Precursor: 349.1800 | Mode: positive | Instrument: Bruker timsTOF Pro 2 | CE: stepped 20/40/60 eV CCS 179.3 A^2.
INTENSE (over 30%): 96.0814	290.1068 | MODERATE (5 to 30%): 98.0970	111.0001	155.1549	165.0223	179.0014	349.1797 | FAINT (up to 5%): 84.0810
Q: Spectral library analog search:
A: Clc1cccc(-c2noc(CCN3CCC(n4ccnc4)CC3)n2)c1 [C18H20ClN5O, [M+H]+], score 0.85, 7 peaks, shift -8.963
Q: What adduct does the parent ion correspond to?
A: [M+H]+
Q: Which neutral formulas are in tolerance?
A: C15H26ClFN4O2 (-0.3 ppm), C15H28N2O5S (+2.4 ppm), C18H25ClN4O (+3.0 ppm), C15H29ClN4OS (-6.7 ppm), C20H28O3S (-9.2 ppm); 51 CHNOPSFCl formulas within 10 ppm
Q: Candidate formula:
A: C18H25ClN4O
Q: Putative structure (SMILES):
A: CC(C)NC1CCCN(CCc2nc(-c3cccc(Cl)c3)no2)C1
Q: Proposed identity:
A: 1-{2-[3-(3-chlorophenyl)-1,2,4-oxadiazol-5-yl]ethyl}-N-(propan-2-yl)piperidin-3-amine
